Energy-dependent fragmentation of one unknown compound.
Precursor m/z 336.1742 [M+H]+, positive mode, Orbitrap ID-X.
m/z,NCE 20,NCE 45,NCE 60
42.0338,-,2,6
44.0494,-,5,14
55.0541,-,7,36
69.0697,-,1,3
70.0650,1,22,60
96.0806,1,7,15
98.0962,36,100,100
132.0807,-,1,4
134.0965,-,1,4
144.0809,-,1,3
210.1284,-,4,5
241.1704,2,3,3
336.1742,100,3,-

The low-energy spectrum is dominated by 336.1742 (C17H26N3O2S+), the high-energy spectrum by 98.0962 (C6H12N+).
FORMULA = C17H25N3O2S
CLASS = Indoles
SMILES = CNS(=O)(=O)CCc1ccc2[nH]cc(C3CCN(C)CC3)c2c1
NAME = naratriptan
